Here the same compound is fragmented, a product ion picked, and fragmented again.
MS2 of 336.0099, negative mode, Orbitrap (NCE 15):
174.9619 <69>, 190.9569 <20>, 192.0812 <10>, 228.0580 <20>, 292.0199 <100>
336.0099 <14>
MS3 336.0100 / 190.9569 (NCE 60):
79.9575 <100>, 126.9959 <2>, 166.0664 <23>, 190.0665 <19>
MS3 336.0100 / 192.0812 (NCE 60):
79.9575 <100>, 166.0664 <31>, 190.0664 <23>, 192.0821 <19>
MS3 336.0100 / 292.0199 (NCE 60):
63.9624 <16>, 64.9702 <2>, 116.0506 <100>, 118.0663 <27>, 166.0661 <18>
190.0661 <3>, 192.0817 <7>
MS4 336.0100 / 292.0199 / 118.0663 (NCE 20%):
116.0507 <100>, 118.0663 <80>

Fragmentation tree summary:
C15H11ClNO4S-, minus CO2 gives C14H11ClNO2S-, minus C6H3ClO2S gives C8H8N-
Adduct: [M-H]-
Formula: C15H12ClNO4S
Smiles: O=C(O)c1cccc2c1N(S(=O)(=O)c1ccccc1Cl)CC2
